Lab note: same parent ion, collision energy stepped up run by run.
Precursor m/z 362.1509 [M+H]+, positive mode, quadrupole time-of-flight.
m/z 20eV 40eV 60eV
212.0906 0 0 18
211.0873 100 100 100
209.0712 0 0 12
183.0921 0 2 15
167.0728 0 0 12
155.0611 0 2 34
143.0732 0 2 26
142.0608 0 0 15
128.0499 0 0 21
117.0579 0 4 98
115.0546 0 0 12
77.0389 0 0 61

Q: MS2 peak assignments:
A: 211.0873 C13H11N2O+, 209.0712 C13H9N2O+, 183.0921 C12H11N2+, 167.0728 C12H9N+, 155.0611 C10H7N2+, 117.0579 C8H7N+, 77.0389 C6H5+
Q: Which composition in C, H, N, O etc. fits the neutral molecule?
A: C21H19N3O3
Q: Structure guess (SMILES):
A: CC(=O)Nc1ccc(OC(=O)c2nn(-c3ccccc3)c3c2CCC3)cc1
